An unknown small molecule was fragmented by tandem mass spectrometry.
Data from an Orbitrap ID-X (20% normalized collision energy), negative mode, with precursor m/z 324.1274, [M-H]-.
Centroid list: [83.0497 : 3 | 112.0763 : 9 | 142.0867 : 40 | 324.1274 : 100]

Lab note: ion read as [M-H]-, so M = 324.1274 + 1.0073 = 325.1347 Da.
Of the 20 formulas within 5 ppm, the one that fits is C16H23NO4S (-0.3 ppm, RDBE 6).
Going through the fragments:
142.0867 C7H12NO2-, loss of C9H10O2S
112.0763 C6H10NO-, loss of C10H12O3S
Fragment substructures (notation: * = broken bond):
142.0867 *NC(=O)C1(C(C)C)COC1
Output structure Cc1ccc(CNC(=O)C2(C(C)C)COC2)cc1S(C)(=O)=O, formula C16H23NO4S.
